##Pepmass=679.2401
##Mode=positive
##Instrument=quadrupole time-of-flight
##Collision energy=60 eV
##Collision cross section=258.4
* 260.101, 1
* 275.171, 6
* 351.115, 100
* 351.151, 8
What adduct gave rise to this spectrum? [2M+Na]+. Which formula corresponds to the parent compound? C15H21FN2O3S. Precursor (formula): C30H42F2N4NaO6S2+.
